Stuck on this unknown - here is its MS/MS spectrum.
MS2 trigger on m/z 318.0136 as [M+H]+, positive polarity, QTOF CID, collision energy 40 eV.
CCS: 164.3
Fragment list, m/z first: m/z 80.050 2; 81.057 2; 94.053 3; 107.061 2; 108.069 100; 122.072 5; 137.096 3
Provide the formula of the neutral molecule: C11H12ClN3O2S2. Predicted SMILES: CN(C)c1ncccc1NS(=O)(=O)c1ccc(Cl)s1.
